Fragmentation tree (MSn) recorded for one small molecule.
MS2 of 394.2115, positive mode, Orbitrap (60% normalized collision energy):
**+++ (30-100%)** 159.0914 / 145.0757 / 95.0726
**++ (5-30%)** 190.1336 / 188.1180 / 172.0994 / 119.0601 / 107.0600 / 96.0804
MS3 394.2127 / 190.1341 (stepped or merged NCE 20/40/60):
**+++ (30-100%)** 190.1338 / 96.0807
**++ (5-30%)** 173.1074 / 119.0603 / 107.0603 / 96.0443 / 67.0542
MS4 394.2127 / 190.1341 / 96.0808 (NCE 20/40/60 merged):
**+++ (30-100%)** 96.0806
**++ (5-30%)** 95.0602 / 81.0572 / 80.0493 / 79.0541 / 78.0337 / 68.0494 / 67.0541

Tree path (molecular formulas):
C23H28N3O3+, minus C12H12O3 gives C11H16N3+, minus C5H6N2 gives C6H10N+
- Which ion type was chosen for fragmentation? [M+H]+
- Which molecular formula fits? C23H27N3O3
- Structure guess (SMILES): c1cc2c(c(OCC(=O)N3CCC4CN(c5ccccn5)CC43)c1)OC(C)(C)C2
